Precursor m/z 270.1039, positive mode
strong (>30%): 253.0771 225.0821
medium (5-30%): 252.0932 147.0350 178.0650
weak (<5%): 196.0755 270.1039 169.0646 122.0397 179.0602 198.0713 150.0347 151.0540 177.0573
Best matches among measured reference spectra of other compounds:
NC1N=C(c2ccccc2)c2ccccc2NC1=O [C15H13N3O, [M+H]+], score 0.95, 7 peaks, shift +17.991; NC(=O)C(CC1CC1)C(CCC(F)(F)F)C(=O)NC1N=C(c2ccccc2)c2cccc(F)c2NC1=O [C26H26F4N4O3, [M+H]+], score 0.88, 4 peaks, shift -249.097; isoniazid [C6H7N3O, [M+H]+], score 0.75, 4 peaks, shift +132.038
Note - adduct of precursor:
[M+H]+
Possible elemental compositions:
C9H20ClN3O2S (+0.5 ppm), C15H12FN3O (+0.7 ppm), C17H16ClN (-1.9 ppm), C7H16FN5O3S (+3.1 ppm), C18H11N3 (+4.9 ppm); 8 CHNOPSFCl formulas within 5 ppm
Composition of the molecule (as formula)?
C15H12FN3O
Formula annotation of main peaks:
253.0771 C15H10FN2O+; 252.0932 C15H11FN3+; 225.0821 C14H10FN2+
Top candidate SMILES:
NC1N=C(c2ccccc2)c2cccc(F)c2NC1=O
Instrument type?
Orbitrap ID-X
CE:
stepped or merged NCE 15/20/60
